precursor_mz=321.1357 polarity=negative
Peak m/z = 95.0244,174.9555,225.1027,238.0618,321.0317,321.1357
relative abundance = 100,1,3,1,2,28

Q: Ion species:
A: [M-H]-
Q: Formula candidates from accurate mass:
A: C18H18N4O2 (0.0 ppm), C14H23FO7 (+0.6 ppm), C18H26OS2 (+1.5 ppm), C13H21F3N4S (-2.9 ppm); 21 CHNOPSFCl formulas within 5 ppm
Q: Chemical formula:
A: C18H18N4O2
Q: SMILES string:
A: O=C(c1c[nH]c2ccccc12)N1CCCC(Oc2cccnn2)C1
Q: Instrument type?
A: Orbitrap ID-X
Q: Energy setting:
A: NCE 20
